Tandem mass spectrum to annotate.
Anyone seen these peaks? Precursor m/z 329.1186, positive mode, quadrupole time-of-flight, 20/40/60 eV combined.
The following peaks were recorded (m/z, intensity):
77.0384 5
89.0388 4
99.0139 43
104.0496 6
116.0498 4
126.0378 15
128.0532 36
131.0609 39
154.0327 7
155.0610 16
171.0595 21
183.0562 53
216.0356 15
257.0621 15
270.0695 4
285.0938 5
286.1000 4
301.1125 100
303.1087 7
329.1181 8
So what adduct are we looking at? [M+H]+. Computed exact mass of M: 328.1106. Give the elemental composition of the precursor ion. C15H17N6OS+. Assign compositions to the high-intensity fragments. 257.0621 C11H9N6S+; 171.0595 C7H11N2OS+; 128.0532 C6H10NS+; 126.0378 C6H8NS+; 99.0139 C4H5NS+. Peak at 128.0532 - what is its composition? C6H10NS+. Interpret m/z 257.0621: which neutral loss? C4H8O. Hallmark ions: 77.0384 = phenyl. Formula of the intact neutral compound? C15H16N6OS. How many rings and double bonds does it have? 11. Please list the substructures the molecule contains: amide, benzene ring, thiazole. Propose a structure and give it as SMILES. CCCc1ncc(C(=O)NCc2ccc(-c3nnn[nH]3)cc2)s1.
